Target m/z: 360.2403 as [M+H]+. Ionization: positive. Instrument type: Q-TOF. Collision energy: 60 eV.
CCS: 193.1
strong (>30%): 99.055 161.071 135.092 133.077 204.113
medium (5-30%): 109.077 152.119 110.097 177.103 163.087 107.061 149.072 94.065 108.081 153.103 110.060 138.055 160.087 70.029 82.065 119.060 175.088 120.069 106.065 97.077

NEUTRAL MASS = 359.2321
PRECURSOR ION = C19H30N5O2+
FRAGMENTS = 161.071 C9H9N2O+; 135.092 C8H11N2+; 99.055 C4H7N2O+
FORMULA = C19H29N5O2
RDBE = 8
GROUPS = amide, lactam, tertiary amine, pyrazole
SMILES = CCN1C(=O)CC(C(=O)NCCN2CC=CCC2)C1c1cnn(C)c1C
